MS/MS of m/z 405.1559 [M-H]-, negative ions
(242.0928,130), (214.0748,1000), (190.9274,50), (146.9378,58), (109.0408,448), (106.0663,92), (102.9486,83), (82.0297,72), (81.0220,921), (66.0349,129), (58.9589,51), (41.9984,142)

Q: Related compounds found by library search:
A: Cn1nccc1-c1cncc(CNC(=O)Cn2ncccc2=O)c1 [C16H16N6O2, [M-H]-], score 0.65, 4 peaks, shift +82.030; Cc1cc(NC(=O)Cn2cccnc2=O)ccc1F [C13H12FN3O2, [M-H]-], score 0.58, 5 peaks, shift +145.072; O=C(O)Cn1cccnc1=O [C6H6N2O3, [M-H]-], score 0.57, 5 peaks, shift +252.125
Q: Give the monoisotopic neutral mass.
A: 406.1641
Q: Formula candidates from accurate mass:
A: C22H22N4O4 (-2.3 ppm), C14H29ClF2N4O3S (+3.6 ppm), C15H22N10O2S (-4.0 ppm); 72 CHNOPSFCl formulas within 5 ppm
Q: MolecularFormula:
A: C22H22N4O4
Q: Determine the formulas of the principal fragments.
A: 242.0928 C13H12N3O2-, 109.0408 C5H5N2O-, 106.0663 C7H8N-, 41.9984 CNO-
Q: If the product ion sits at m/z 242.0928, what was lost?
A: C9H9NO2
Q: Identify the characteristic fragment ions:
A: 41.9984 = cyanate
Q: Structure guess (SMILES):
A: O=c1ccc(C(=O)Nc2ccc(C)cc2)nn1CC(=O)NCc1ccccc1OC
Q: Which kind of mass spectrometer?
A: Orbitrap ID-X, MSn scans merged into one pseudo-MS2
Q: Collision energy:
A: merged NCE 20/30/40/60
